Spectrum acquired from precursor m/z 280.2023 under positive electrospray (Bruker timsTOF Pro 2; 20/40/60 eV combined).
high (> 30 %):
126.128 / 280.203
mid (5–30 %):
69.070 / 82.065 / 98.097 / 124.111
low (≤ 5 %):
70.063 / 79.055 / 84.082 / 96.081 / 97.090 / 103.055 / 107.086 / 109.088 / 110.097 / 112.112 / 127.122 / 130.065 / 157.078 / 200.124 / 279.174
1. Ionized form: [M+H]+
2. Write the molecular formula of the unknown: C15H25N3O2
3. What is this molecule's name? 5-(aminomethyl)-N-(1-ethyl-3-methylpiperidin-4-yl)-N-methylfuran-2-carboxamide
4. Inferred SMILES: CCN1CCC(N(C)C(=O)c2ccc(CN)o2)C(C)C1
